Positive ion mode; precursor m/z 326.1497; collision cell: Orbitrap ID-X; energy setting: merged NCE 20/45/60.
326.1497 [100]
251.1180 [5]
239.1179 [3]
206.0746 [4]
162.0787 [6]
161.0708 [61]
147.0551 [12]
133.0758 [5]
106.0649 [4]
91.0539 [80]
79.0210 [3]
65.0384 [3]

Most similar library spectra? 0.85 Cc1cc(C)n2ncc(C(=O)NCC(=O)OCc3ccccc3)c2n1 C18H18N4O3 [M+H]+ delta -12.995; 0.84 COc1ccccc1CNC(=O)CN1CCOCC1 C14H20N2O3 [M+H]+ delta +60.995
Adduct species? [M+H]+
Formula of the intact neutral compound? C18H19N3O3
Which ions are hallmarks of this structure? 91.0539 = benzyl/tropylium
What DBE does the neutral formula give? 11
Canonical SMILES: c1(CNC(=O)COCc2ccccc2)ccc(-c2ccnn2C)o1
